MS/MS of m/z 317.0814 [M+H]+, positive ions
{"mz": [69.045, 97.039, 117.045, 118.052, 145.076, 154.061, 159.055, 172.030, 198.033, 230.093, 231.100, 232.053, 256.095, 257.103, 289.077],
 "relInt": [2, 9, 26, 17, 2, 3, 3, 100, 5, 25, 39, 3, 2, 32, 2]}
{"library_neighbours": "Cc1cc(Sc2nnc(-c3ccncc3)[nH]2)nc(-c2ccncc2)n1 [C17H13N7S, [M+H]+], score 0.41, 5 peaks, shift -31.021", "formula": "C13H12N6O2S", "fragments": "172.030 C6H8N2O2S+, 97.039 C4H5N2O+", "groups": "benzene ring, pyrimidine", "smiles": "Cn1c(Sc2nnnn2-c2ccccc2)cc(=O)n(C)c1=O", "instrument": "Orbitrap ID-X", "collision_energy": "NCE 15%"}
